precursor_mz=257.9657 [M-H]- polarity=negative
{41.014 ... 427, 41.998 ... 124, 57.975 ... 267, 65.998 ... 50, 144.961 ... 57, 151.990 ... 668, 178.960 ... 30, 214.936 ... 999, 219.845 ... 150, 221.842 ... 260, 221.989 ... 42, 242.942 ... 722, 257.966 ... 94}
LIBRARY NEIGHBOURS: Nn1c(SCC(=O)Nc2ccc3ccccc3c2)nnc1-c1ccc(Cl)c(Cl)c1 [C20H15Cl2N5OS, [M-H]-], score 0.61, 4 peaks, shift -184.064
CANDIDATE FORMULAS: C7H3ClFN5OS (-0.4 ppm), C9F3NO5 (+0.5 ppm), C7H9Cl2FNO2P (-0.9 ppm), C9H7Cl2N3S (-3.1 ppm), C10H2ClN5S (+4.0 ppm); 14 CHNOPSFCl formulas within 5 ppm
FORMULA: C9H7Cl2N3S
SMILES: CSc1n[nH]c(-c2ccc(Cl)cc2Cl)n1
INSTRUMENT: Orbitrap ID-X
COLLISION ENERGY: NCE 45
